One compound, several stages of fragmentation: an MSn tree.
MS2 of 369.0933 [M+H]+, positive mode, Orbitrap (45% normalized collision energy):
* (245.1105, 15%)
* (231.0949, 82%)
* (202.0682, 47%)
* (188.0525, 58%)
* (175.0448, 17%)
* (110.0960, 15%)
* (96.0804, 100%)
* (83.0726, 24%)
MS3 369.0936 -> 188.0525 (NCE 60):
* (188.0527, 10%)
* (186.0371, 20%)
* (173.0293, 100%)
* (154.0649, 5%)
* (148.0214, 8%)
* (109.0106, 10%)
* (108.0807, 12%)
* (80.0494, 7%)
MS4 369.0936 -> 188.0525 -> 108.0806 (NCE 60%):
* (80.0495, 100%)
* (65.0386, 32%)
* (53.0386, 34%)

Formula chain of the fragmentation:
C16H21N2O4S2+ -(C5H11NO4S)-> C11H10NS+ -(C4S)-> C7H10N+
- Identify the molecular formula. C16H20N2O4S2
- Assigned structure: O=C(O)CS(=O)(=O)CCN1CCC(c2nc3ccccc3s2)CC1
